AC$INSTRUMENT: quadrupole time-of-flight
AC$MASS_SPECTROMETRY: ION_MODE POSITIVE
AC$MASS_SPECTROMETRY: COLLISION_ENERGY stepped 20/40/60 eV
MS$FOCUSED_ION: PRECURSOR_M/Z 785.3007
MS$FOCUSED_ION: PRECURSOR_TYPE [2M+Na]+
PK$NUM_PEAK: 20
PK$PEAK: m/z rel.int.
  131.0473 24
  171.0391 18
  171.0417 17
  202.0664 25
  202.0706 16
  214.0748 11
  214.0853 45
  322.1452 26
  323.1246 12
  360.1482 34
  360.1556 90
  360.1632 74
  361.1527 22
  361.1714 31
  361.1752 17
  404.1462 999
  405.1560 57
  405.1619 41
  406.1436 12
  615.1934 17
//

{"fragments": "404.1462 C22H23NNaO5+; 360.1556 C21H23NNaO3+; 214.0853 C13H12NO2+", "formula": "C22H23NO5", "smiles": "COc1cc2c(cc1OC)C(CC(=O)O)N(C(=O)C1Cc3ccccc31)CC2"}
